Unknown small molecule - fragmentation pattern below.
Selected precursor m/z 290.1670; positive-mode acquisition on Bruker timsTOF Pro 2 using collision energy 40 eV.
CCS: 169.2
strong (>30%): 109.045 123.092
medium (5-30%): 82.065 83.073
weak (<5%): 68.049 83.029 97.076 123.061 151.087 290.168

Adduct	[M+H]+
Formula	C16H20FN3O
Smiles	Cc1n[nH]c(C)c1C(C)C(=O)N(C)Cc1ccccc1F
Name	2-(3,5-dimethyl-1H-pyrazol-4-yl)-N-[(2-fluorophenyl)methyl]-N-methylpropanamide
